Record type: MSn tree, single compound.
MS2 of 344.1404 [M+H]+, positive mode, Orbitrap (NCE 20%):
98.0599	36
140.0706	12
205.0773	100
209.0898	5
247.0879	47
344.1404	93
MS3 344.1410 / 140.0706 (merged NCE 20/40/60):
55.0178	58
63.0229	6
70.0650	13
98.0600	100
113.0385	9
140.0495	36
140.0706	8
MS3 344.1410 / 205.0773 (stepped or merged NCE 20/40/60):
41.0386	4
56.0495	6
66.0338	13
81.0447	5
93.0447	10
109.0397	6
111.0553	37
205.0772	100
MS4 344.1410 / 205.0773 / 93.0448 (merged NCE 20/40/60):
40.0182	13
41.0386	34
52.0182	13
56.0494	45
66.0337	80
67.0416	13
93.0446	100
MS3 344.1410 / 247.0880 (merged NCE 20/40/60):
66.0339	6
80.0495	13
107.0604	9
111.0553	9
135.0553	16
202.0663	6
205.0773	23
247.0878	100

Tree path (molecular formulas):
C18H19FN3O3+, minus C11H9FN2O gives C7H10NO2+
C18H19FN3O3+, minus C7H9NO2 gives C11H10FN2O+, minus C6H5FO gives C5H5N2+
C18H19FN3O3+, minus C5H7NO gives C13H12FN2O2+
formula	C18H18FN3O3
smiles	c1cc(NC(=O)CC2CCCC(=O)N2)cnc1Oc1ccccc1F
